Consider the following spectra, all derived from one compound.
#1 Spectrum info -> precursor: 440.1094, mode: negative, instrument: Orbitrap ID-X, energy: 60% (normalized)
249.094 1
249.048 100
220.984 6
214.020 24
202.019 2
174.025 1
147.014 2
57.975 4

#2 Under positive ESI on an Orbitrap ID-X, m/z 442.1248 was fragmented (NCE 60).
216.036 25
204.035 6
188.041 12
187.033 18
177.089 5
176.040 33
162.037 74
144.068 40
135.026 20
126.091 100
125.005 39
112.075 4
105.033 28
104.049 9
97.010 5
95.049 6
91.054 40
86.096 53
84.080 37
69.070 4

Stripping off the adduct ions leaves 441.1167 from 440.1094 as [M-H]-; 441.1175 from 442.1248 as [M+H]+.
{"formula": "C22H23N3O3S2", "fragments": "from the [M-H]- precursor, 249.048 C15H9N2S-, 220.984 C9H5N2OS2-, 214.020 C11H6N2OS-, 57.975 CNS-", "smiles": "O=C(CSc1nc(-c2ccccc2)[nH]c1S(=O)(=O)c1ccccc1)N1CCCCC1"}
